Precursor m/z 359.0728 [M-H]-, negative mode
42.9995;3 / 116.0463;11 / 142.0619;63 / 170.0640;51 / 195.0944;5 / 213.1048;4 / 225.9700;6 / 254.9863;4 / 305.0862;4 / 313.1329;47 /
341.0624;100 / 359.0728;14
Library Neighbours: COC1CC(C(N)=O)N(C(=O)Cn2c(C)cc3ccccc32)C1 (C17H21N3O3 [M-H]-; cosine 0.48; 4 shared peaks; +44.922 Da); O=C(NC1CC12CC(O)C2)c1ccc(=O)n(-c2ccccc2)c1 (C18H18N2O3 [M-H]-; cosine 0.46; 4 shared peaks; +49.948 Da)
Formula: C14H19BCl2N2O4
Smiles: CC(C)CC(NC(=O)CNC(=O)c1cc(Cl)ccc1Cl)B(O)O
Name: Ixazomib
Instrument: Orbitrap ID-X
Collision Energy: NCE 20%
